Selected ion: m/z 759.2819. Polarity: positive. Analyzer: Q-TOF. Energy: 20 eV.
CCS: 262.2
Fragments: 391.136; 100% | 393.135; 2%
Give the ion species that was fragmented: [2M+Na]+. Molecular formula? C17H19F3N4O2.
